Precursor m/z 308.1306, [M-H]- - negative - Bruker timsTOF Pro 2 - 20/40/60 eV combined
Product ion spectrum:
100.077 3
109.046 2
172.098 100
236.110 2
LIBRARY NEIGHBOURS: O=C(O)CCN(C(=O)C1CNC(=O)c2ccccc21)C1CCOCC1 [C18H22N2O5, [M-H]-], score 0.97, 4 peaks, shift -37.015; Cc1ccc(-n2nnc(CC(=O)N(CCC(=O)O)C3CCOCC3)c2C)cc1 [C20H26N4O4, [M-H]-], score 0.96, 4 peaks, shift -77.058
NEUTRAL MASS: 309.1376
FORMULA: C16H20FNO4
FRAGMENTS: 172.098 C8H14NO3-, 100.077 C5H10NO-
GROUPS: carboxylic acid, amide, benzene ring, aryl fluoride
SMILES: O=C(O)CCN(C(=O)Cc1ccc(F)cc1)C1CCOCC1
